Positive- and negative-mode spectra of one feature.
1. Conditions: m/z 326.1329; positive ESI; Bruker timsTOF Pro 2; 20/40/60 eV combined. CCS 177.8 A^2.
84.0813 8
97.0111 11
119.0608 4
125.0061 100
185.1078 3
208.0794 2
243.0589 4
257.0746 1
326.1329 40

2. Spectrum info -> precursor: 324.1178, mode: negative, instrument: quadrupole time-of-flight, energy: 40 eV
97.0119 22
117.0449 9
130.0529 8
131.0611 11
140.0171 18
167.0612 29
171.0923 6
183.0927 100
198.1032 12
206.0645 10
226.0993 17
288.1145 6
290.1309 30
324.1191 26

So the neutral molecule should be 325.1256 from 326.1329 as [M+H]+, 325.1251 from 324.1178 as [M-H]-.
formula	C18H19N3OS
fragments	from the [M+H]+ precursor, 125.0061 C6H5OS+; 119.0608 C7H7N2+; 97.0111 C5H5S+; 84.0813 C5H10N+
smiles	C1CCCC(c2nc3ccccc3[nH]2)N1C(=O)c1cscc1C
